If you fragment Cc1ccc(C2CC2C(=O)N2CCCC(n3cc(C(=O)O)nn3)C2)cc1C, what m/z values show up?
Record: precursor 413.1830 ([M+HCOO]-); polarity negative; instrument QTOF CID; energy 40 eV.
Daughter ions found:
over 30%: [212.1068]
5 to 30%: [240.1422 202.1220 189.1027 171.0807 169.0988]
up to 5%: [279.1553 213.1182 202.1295 189.1132 175.0842 171.0878 143.0848 132.0889 123.0554 94.0666]
Ion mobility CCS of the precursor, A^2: 200.6
